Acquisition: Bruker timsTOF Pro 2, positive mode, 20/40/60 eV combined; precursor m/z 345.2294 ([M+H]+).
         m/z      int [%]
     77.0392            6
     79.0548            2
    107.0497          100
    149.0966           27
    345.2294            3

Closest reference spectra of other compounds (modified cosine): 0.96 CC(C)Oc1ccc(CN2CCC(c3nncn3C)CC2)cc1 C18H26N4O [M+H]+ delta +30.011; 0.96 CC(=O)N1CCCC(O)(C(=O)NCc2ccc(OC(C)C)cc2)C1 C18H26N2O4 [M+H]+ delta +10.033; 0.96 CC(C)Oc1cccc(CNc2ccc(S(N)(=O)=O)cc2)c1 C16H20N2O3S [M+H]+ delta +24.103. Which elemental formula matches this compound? C19H28N4O2. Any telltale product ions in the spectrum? 107.0497 = hydroxybenzyl, 77.0392 = phenyl. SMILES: Cc1nnc(C2CC(O)C(CNCc3ccc(OC(C)C)cc3)C2)[nH]1. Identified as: (1R,2R)-4-(5-methyl-4H-1,2,4-triazol-3-yl)-2-[({[4-(propan-2-yloxy)phenyl]methyl}amino)methyl]cyclopentan-1-ol.
